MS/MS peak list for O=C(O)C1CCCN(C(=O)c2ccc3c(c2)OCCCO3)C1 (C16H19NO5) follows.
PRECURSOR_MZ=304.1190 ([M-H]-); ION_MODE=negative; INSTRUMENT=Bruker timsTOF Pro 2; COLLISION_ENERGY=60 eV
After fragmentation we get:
| m/z | rel. int. |
|---|---|
| 77.038 | 12 |
| 91.017 | 29 |
| 92.026 | 15 |
| 93.034 | 5 |
| 105.034 | 94 |
| 108.021 | 100 |
| 121.027 | 19 |
| 149.062 | 17 |
